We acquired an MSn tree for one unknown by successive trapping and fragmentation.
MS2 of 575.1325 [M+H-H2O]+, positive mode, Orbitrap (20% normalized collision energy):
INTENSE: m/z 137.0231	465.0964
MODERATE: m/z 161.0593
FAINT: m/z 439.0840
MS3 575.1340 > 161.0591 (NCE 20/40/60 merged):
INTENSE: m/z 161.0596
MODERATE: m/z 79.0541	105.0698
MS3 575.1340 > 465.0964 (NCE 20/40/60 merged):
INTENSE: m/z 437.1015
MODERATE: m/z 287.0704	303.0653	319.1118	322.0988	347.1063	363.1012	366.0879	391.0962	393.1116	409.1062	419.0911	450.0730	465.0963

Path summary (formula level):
C34H23O9+ -(C24H14O7)-> C10H9O2+
C34H23O9+ -(C6H6O2)-> C28H17O7+
Proposed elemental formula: C34H24O10. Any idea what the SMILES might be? CC12CC(c3ccc(O)cc3O1)C13OC1(c1ccc(O)cc1O)Oc1cc(-c4cc5ccc(O)cc5o4)cc(O)c1C3C2=O. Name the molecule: Mulberrofuran q.
